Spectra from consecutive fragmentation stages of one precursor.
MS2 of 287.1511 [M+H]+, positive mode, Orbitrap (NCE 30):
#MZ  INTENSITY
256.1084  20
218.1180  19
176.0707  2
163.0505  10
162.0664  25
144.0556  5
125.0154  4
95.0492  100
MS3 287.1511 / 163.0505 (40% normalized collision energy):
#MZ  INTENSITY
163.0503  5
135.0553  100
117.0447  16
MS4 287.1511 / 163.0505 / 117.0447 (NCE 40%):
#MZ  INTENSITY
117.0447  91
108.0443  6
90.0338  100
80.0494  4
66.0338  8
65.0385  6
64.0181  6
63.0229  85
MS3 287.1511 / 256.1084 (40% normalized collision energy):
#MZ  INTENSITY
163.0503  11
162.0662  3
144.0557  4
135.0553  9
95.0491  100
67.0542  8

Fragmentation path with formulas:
C15H19N4O2+, minus CH5N gives C14H14N3O2+
formula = C15H18N4O2
smiles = CNC(=O)C1CCCC1NC(=O)c1ccc2[nH]ccc2n1
